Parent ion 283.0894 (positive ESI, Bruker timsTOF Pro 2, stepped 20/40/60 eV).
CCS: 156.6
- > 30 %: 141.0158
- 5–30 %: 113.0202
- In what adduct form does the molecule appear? [M+H]+
- What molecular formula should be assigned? C13H12F2N2O3
- Functional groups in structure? amide, imide, benzene ring, aryl fluoride
- Translate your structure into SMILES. CCN(C(=O)c1ccc(F)cc1F)C1CC(=O)NC1=O
